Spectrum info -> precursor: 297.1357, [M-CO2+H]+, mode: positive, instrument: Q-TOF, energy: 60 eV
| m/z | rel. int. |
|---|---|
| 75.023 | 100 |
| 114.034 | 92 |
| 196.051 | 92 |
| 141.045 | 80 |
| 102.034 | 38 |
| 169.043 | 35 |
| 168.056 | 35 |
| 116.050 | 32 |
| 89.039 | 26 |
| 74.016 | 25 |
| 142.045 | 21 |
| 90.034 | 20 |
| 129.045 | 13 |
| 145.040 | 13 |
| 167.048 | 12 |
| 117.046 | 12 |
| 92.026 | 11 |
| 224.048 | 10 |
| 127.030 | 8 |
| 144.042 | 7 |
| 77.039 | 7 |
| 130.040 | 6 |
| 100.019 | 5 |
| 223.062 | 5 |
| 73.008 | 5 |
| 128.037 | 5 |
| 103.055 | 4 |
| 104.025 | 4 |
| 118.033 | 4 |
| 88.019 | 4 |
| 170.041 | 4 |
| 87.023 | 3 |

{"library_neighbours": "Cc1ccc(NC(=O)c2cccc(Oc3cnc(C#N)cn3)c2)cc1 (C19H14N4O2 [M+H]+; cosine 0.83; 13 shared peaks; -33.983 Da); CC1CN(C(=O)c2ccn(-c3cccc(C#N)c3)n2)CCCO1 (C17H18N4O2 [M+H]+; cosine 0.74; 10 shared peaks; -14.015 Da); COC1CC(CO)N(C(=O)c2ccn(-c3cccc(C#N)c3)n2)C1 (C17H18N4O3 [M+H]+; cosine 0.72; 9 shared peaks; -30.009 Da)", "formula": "C16H21ClN2O4", "diagnostic_ions": "77.039 = phenyl", "smiles": "CCC(NC(=O)CN1CCOCC1)(C(=O)O)c1ccc(Cl)cc1"}
